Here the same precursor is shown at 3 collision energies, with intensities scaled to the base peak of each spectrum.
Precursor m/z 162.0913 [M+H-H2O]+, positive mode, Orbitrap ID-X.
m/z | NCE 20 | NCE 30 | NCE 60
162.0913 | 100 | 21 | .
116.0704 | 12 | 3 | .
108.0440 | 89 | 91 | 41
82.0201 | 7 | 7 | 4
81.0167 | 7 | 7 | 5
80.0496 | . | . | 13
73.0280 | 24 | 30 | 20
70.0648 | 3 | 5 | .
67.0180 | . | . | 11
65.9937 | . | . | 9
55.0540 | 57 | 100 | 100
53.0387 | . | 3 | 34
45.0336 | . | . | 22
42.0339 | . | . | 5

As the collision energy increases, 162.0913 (C10H12NO+) gives way to 55.0540 (C4H7+) as the dominant ion.
1. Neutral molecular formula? C10H13NO2
2. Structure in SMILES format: Cc1c(C(=O)O)ccn1CC1CC1
